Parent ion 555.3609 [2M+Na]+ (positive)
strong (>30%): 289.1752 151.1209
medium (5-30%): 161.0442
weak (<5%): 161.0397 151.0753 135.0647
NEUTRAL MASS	266.1855
FORMULA	C12H22N6O
PRECURSOR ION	C24H44N12NaO2+
SMILES	CCN1CCCC1CNC(=O)NCc1ncn(C)n1
INSTRUMENT	Bruker timsTOF Pro 2
COLLISION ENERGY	40 eV
CCS	241.1
